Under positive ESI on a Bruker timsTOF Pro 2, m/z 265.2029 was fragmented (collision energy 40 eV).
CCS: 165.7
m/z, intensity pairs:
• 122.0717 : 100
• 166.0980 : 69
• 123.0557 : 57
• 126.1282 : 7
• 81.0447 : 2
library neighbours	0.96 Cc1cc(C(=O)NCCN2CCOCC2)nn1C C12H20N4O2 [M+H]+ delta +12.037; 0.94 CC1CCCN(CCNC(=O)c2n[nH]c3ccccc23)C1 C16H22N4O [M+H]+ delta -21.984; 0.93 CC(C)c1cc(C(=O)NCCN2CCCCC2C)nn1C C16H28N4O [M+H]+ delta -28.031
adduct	[M+H]+
formula	C14H24N4O
groups	amide, tertiary amine, piperidine, pyrazole
smiles	Cc1cc(C(=O)NCCN2CCCC(C)C2)nn1C
name	1,5-dimethyl-N-[2-(3-methylpiperidin-1-yl)ethyl]-1H-pyrazole-3-carboxamide
